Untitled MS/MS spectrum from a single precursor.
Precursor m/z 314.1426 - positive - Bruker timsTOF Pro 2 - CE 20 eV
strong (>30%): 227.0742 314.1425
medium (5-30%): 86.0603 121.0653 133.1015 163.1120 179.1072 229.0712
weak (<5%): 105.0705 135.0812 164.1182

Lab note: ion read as [M+H]+, so M = 314.1426 - 1.0073 = 313.1353 Da.
Mass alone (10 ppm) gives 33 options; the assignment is C15H23NO4S, error +1.7 ppm, RDBE 5.
How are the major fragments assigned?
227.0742 C11H15O3S+, loss of morpholine (C4H9NO)
164.1182 C11H16O+, loss of C4H8NO3S
163.1120 C11H15O+, loss of C4H9NO3S
133.1015 C10H13+, loss of C5H11NO4S
121.0653 C8H9O+, loss of C7H15NO3S
86.0603 C4H8NO+, loss of C11H16O3S
Putative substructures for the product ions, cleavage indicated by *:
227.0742 *S(=O)(=O)c1cc(C(C)C)c(C)cc1OC
164.1182 *c1cc(C(C)C)c(C)cc1OC
163.1120 *c1cc(C(C)C)c(C)cc1OC
133.1015 *c1cc(C)c(C(C)C)cc1*
Formula C15H23NO4S - structure COc1cc(C)c(C(C)C)cc1S(=O)(=O)N1CCOCC1.
